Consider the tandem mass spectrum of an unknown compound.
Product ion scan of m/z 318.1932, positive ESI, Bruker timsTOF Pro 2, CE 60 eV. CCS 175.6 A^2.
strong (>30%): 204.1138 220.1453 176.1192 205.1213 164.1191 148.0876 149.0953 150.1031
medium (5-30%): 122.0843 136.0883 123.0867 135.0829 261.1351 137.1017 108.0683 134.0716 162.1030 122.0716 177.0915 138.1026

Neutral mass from [M+H]+: 318.1932 - 1.0073 = 317.1859 Da.
At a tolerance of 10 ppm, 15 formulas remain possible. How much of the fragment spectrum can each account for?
C13H24FN5O3 -1.2 ppm, 42%
C16H23N5O2 +2.4 ppm, 94%
C11H24ClN9 +5.1 ppm, 71%
C11H21F2N9 -9.1 ppm, 68%
Fragment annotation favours C16H23N5O2, with a +2.4 ppm error and RDBE of 8.
Fragment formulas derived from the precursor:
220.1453 C12H18N3O+, loss of C4H6N2O
204.1138 C11H14N3O+, loss of C5H10N2O
176.1192 C10H14N3+, loss of C6H10N2O2
164.1191 C9H14N3+, loss of C7H10N2O2
150.1031 C8H12N3+, loss of C8H12N2O2
148.0876 C8H10N3+, loss of C8H14N2O2
122.0843 C7H10N2+, loss of C9H14N3O2
Substructure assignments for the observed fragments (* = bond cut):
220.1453 *C1(O)CCCN(c2cc(C(C)C)ncn2)C1
122.0843 *c1cc(C(C)C)ncn1
Assigned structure C1N(c2cc(C(C)C)ncn2)CCCC1(O)Cc1nc(C)no1; molecular formula C16H23N5O2.
Stereochemical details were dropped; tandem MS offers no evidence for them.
